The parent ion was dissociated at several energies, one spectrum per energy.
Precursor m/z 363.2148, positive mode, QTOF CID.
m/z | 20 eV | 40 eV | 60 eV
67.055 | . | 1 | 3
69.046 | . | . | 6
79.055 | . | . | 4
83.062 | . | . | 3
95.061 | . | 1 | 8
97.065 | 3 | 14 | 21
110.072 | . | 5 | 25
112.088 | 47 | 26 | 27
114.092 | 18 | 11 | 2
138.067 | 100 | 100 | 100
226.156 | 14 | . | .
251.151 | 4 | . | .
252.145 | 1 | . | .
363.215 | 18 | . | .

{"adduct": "[M+H]+", "formula": "C17H26N6O3", "smiles": "C1COCCC1C(NC(=O)Nc1cc(C)n(C)n1)c1nc(C(C)C)no1"}
